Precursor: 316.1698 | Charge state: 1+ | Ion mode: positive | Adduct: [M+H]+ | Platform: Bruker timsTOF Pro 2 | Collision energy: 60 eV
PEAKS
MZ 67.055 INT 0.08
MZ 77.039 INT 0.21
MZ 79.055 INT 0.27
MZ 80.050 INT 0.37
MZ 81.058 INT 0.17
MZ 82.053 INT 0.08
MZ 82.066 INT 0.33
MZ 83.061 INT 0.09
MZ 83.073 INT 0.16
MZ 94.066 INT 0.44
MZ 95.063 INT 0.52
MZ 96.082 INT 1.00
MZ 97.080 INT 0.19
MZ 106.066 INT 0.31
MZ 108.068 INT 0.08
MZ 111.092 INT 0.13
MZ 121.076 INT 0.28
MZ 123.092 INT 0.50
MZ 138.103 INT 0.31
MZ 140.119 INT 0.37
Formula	C14H25N3O3S
Smiles	CCC(C)CS(=O)(=O)N1CCCC(Cc2noc(C)n2)C1
Name	3-[(5-methyl-1,2,4-oxadiazol-3-yl)methyl]-1-(2-methylbutanesulfonyl)piperidine
